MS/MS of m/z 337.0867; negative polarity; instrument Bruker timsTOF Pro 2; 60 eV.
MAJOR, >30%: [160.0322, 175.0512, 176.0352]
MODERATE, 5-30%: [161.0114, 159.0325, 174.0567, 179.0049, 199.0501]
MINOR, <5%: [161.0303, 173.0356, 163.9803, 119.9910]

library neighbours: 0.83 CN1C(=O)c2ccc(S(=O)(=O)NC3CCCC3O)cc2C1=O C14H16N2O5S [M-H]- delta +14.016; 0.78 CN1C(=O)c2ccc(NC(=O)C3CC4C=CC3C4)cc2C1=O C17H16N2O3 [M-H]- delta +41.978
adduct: [M-H]-
candidate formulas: C15H18N2O5S (+1.0 ppm), C8H13ClF2N10O (+2.8 ppm), C13H15ClF4N4 (+5.4 ppm), C12H20Cl2N4O3 (+8.1 ppm); 94 CHNOPSFCl formulas within 10 ppm
formula: C15H18N2O5S
fragments: 179.0049 C8H5NO2S-; 163.9803 C7H2NO2S-; 161.0303 C9H7NS-; 119.9910 C6H2NS-
groups: imide; sulfonamide; benzene ring
smiles: CN1C(=O)c2ccc(S(=O)(=O)NC3CCOC3(C)C)cc2C1=O
name: N-(2,2-dimethyloxolan-3-yl)-2-methyl-1,3-dioxo-2,3-dihydro-1H-isoindole-5-sulfonamide
